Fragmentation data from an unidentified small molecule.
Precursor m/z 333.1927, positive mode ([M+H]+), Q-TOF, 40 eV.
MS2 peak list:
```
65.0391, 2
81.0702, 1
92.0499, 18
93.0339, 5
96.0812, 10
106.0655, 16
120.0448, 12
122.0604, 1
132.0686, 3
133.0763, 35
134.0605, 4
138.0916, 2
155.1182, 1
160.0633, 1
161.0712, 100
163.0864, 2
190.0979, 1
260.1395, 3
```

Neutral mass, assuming [M+H]+: 333.1927 - 1.0073 = 332.1854 Da.
Accurate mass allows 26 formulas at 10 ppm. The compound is C17H24N4O3 (+1.8 ppm, 8 rings plus double bonds).
Annotated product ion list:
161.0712 C9H9N2O+, loss of C8H16N2O2
133.0763 C8H9N2+, loss of C9H16N2O3
120.0448 C7H6NO+, loss of C10H19N3O2
106.0655 C7H8N+, loss of C10H17N3O3
92.0499 C6H6N+, loss of C11H19N3O3
These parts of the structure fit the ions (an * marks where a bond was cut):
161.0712 *C(=O)c1cnc(C)nc1C1CC1
133.0763 *c1cnc(C)nc1C1CC1
All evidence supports C17H24N4O3 with the connectivity CNC(=O)CC1(O)CCCN(C(=O)c2cnc(C)nc2C2CC2)C1.
